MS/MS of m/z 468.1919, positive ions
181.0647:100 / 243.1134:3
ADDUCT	[M+H]+
FORMULA	C28H25N3O4
GROUPS	amide, benzene ring
SMILES	CCOc1ccc(-c2ccc(=O)n(CCNC(=O)C3c4ccccc4Oc4ccccc43)n2)cc1
INSTRUMENT	Orbitrap ID-X
COLLISION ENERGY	60% (normalized)
